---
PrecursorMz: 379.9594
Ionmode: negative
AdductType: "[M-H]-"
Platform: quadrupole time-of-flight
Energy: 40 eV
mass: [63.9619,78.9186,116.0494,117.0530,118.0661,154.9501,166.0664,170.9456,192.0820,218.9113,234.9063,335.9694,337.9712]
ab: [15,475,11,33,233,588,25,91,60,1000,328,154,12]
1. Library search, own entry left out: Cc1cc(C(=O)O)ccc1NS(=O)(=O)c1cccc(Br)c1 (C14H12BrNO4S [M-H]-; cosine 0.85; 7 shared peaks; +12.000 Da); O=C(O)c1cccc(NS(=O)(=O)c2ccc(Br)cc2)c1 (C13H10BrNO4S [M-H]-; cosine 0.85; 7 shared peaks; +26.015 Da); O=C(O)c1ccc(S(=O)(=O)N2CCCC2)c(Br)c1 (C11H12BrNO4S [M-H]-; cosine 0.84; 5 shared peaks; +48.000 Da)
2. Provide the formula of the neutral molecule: C15H12BrNO4S
3. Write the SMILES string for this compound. c1ccc(C(=O)O)c2c1CCN2S(=O)(=O)c1ccc(Br)cc1
